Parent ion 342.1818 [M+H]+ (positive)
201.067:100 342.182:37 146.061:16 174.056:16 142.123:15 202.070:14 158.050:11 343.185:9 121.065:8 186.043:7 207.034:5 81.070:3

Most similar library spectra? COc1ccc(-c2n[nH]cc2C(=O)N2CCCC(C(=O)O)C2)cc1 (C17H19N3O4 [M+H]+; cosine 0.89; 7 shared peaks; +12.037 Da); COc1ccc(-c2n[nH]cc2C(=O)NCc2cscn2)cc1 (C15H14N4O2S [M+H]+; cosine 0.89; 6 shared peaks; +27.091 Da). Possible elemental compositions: C10H25FN7O3P (+1.4 ppm), C19H23N3O3 (+1.7 ppm), C17H28NO4P (-3.1 ppm); 40 CHNOPSFCl formulas within 10 ppm. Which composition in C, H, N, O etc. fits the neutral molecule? C19H23N3O3. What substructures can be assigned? amide, methoxy, benzene ring, morpholine, pyrazole. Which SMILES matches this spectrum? COc1ccc(-c2n[nH]cc2C(=O)N2CCOC3CCCCC32)cc1. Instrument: Bruker timsTOF Pro 2. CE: 20/40/60 eV combined. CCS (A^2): 182.5.
